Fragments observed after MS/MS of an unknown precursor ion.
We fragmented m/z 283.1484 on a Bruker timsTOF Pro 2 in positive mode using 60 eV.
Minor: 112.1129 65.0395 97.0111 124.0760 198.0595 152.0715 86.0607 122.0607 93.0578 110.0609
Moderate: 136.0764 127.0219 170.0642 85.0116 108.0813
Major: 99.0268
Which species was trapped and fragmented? [M+H]+. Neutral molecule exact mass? 282.1402. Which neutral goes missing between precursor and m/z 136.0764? C6H13NOS. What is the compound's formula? C14H22N2O2S. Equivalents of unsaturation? 5. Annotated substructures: imide; tertiary amine; thioether; piperidine. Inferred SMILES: O=C1CC2(CCSC2)C(=O)N1CCN1CCCCC1. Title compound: 7-[2-(piperidin-1-yl)ethyl]-2-thia-7-azaspiro[4.4]nonane-6,8-dione.
